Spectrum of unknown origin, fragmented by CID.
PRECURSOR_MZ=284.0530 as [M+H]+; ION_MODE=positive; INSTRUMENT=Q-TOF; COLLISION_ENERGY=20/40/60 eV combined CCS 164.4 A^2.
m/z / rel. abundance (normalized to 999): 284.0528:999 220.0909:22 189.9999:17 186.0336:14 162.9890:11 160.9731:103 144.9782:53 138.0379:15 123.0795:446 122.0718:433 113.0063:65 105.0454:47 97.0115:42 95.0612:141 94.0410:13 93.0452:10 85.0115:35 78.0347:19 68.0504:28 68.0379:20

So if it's [M+H]+, the molecule itself is 284.0530 - 1.0073 = 283.0457 Da.
Within 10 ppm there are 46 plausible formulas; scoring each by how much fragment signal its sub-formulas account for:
C8H14FN3O3S2 -1.2 ppm, 100%
C6H8F3N7OS -2.1 ppm, 99%
C11H13N3O2S2 +2.8 ppm, 100%
Result: C11H13N3O2S2 (+2.8 ppm, RDBE 7). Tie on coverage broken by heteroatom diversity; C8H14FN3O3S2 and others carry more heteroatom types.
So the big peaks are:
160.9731 C5H5O2S2+, loss of C6H9N3
144.9782 C5H5OS2+, loss of C6H9N3O
122.0718 C6H8N3+, loss of C5H6O2S2
105.0454 C6H5N2+, loss of C5H9NO2S2
97.0115 C5H5S+, loss of C6H9N3O2S
95.0612 C5H7N2+, loss of C6H7NO2S2
85.0115 C4H5S+, loss of C7H9N3O2S
Each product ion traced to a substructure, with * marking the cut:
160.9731 *S(=O)(=O)c1cc(C)cs1
122.0718 *N1CCCc2n[nH]cc21
105.0454 *CCCc1n[nH]cc1*
97.0115 *c1cc(C)cs1
Compound: 4-[(4-methylthiophen-2-yl)sulfonyl]-2H,4H,5H,6H,7H-pyrazolo[4,3-b]pyridine. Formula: C11H13N3O2S2. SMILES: c12c[nH]nc1CCCN2S(=O)(=O)c1cc(C)cs1.
